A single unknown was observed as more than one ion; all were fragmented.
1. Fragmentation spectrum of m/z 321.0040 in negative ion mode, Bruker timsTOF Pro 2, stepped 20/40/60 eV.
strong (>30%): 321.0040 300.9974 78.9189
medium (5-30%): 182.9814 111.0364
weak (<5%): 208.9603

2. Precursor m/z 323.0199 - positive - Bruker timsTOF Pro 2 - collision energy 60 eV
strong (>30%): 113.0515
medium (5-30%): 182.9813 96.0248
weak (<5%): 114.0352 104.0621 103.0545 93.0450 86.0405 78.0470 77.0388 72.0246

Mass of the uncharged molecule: 322.0113 from 321.0040 as [M-H]-; 322.0126 from 323.0199 as [M+H]+.
Question: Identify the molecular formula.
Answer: C14H12BrFN2O
Question: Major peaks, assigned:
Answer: from the [M-H]- precursor, 300.9974 C14H10BrN2O-; 182.9814 C8H8Br-; 111.0364 C5H4FN2-; 78.9189 Br-
Question: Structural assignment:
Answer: Cc1ccc(CC(=O)Nc2ccncc2F)cc1Br
